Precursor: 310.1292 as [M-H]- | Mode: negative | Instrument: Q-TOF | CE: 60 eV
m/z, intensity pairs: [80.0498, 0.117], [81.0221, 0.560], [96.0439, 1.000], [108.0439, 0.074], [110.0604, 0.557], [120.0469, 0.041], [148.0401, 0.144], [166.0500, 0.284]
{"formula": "C15H21NO6", "smiles": "Cc1oc(CNC(=O)C(C)OCC2CCCO2)cc1C(=O)O"}
